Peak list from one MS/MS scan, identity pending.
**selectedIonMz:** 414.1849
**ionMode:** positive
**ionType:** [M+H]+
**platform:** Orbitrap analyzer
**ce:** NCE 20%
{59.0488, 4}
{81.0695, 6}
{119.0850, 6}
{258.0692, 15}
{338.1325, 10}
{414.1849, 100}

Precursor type [M+H]+; M(neutral) = 414.1849 - 1.0073 = 413.1776 Da.
Candidate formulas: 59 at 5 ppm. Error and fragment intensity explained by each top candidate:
C16H26F3N3O6 +0.6 ppm, 100%
C22H27N3O3S +0.8 ppm, 100%
C14H23N9O6 +1.2 ppm, 100%
Coverage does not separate C22H27N3O3S from C14H23N9O6; the formula is C22H27N3O3S (+0.8 ppm, RDBE 11).
Interpreting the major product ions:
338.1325 C19H20N3OS+, loss of C3H8O2
258.0692 C13H12N3OS+, loss of C9H16O2
81.0695 C6H9+, loss of C16H19N3O3S
59.0488 C3H7O+, loss of C19H21N3O2S
Substructure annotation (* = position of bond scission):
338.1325 *C1CCC(Nc2cc(=O)n(C)c3ccc(-c4cncs4)cc23)CC1
258.0692 *Nc1cc(=O)n(C)c2ccc(-c3cncs3)cc12
81.0695 *C1CCC(*)CC1
59.0488 *CCOC
It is CD38 inhibitor 1, C22H27N3O3S; SMILES string COCCOC1CCC(Nc2cc(=O)n(C)c3ccc(-c4cncs4)cc23)CC1.
Exact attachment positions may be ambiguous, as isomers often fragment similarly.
